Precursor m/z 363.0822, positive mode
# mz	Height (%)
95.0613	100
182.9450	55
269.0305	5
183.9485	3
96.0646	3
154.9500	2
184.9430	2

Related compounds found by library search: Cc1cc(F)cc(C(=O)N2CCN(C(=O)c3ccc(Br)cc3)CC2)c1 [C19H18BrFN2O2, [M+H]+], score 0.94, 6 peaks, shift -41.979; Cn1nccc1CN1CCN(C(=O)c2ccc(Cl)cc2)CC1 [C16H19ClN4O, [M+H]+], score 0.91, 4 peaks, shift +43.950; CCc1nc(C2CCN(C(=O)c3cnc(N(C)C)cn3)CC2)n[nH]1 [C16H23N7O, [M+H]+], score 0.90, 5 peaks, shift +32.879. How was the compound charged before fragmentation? [M+H]+. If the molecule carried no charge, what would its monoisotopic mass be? 362.0742. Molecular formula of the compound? C16H19BrN4O. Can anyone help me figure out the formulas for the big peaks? 269.0305 C11H14BrN2O+, 182.9450 C7H4BrO+, 95.0613 C5H7N2+. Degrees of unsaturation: 9. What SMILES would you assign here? N1(Cc2c[nH]nc2C)CCN(C(=O)c2ccc(Br)cc2)CC1. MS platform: Bruker timsTOF Pro 2. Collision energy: 40 eV. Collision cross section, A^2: 186.0.
